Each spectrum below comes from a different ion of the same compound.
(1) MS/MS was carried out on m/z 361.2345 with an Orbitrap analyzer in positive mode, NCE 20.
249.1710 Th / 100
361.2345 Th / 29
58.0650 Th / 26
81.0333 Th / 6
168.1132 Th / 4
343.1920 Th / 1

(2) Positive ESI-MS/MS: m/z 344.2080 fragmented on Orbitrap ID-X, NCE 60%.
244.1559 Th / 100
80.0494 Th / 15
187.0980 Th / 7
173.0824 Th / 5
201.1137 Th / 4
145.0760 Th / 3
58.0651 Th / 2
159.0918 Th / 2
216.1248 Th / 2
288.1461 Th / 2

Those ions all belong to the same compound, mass 343.2007 from 361.2345 as [M+NH4]+, 343.2007 from 344.2080 as [M+H]+.
1. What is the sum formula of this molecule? C18H25N5O2
2. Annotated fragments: from the [M+H]+ precursor, 244.1559 C13H18N5+; 201.1137 C11H13N4+; 187.0980 C10H11N4+; 173.0824 C9H9N4+; 80.0494 C5H6N+
3. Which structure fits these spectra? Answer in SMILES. CC(C)(C)OC(=O)N1CCCN(c2cc(-c3ccncc3)[nH]n2)CC1
